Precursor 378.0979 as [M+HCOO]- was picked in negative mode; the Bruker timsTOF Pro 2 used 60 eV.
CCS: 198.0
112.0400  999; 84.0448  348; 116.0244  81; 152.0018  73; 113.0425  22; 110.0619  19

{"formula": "C15H16ClN5O2", "fragments": "152.0018 C6H3ClN3-; 116.0244 C6H2N3-; 112.0400 C5H6NO2-; 84.0448 C4H6NO-", "smiles": "CNC(=O)C1CC(=O)N(C2CN(c3ncc(C#N)cc3Cl)C2)C1"}
